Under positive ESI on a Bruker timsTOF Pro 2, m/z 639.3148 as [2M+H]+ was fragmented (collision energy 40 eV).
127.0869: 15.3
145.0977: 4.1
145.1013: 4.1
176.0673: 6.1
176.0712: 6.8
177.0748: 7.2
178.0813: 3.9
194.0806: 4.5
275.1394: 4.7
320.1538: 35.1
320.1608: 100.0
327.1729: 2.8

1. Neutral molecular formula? C16H21N3O4
2. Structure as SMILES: N1(C(=O)c2cc3c([nH]c2=O)CCCC3)CCCC(O)(C(N)=O)C1
